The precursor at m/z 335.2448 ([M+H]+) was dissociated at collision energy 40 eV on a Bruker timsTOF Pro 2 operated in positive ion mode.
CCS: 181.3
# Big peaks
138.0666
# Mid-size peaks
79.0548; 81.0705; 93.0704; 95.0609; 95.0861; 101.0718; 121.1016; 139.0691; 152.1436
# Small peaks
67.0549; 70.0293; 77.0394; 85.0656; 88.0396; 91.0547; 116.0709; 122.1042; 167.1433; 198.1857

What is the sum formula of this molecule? C18H30N4O2
Q: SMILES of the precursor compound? CCOC1CC(N(C)C(=O)NCCn2cccn2)C12CCCCC2
